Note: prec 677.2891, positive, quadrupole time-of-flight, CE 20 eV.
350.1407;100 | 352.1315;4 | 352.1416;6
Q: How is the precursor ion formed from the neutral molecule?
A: [2M+Na]+
Q: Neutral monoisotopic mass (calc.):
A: 327.1504
Q: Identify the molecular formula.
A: C16H25NO4S
